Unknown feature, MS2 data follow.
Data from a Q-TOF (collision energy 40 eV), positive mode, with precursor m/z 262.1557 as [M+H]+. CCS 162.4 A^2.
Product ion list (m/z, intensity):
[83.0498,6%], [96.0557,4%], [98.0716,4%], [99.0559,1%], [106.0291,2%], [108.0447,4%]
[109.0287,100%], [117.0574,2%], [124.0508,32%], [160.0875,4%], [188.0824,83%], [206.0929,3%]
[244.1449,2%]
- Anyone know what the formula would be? C14H19N3O2
- 2D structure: CCC(C)n1nc(NC(=O)c2ccoc2C)cc1C
